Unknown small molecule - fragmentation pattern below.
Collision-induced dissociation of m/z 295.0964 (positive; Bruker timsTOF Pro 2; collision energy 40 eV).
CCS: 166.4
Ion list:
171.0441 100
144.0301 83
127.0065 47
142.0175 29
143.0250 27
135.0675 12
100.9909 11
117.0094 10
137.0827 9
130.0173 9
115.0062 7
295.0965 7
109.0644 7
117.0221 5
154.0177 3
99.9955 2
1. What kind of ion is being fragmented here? [M+H]+
2. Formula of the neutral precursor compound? C13H15ClN4O2
3. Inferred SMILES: Cc1ccc(C2CN(c3ncnc(N)c3Cl)CCO2)o1
